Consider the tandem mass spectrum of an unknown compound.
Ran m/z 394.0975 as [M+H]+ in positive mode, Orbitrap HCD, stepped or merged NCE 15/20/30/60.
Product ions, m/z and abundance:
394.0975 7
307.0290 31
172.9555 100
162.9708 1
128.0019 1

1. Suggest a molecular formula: C20H21Cl2NO3
2. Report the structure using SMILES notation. Cc1cc(OC(=O)c2ccc(Cl)cc2Cl)c(C)cc1CN1CCOCC1
3. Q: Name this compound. 2,5-dimethyl-4-(morpholin-4-ylmethyl)phenyl 2,4-dichlorobenzoate
